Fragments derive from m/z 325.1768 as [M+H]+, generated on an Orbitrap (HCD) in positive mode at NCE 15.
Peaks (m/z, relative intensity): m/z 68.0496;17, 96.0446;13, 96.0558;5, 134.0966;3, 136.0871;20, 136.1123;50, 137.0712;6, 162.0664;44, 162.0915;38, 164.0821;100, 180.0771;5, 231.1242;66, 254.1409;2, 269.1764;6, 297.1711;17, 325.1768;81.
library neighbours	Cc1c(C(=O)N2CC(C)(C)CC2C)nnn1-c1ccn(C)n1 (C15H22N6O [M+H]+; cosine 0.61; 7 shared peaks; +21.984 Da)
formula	C17H20N6O
fragments	231.1242 C12H15N4O+; 162.0915 C10H12NO+; 162.0664 C8H8N3O+; 136.1123 C9H14N+; 96.0446 C5H6NO+; 68.0496 C4H6N+
groups	amide, pyrrolidine, pyrazole
smiles	Cc1c(C(=O)N2CC3C4C=CC(C4)C3C2)nnn1-c1cnn(C)c1
